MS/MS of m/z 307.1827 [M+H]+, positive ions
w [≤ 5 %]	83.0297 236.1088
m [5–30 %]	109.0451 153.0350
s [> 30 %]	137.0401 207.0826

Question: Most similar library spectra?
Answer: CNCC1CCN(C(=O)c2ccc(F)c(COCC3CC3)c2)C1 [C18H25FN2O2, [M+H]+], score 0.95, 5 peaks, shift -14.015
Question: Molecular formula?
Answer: C17H23FN2O2
Question: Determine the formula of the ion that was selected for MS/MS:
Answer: C17H24FN2O2+
Question: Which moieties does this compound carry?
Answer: amide, primary amine, benzene ring, piperidine, aryl fluoride
Question: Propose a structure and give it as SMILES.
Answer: NC1CCCN(C(=O)c2ccc(F)c(COCC3CC3)c2)C1
Question: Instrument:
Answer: Bruker timsTOF Pro 2
Question: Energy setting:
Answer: 40 eV
Question: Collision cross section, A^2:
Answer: 182.3
